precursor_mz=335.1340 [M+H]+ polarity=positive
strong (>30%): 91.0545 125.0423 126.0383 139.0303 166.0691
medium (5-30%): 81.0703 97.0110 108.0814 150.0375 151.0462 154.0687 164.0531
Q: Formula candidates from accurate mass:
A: C16H19FN4OS (+1.1 ppm), C13H26ClF2O3P (-2.7 ppm), C13H17F3N4O3 (+4.3 ppm); 65 CHNOPSFCl formulas within 10 ppm
Q: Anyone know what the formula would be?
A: C16H19FN4OS
Q: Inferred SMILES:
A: c12nc(C)sc1CCCC2CN(C)C(=O)Nc1ccncc1F
Q: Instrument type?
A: Bruker timsTOF Pro 2
Q: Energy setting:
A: 60 eV
Q: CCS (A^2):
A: 176.5
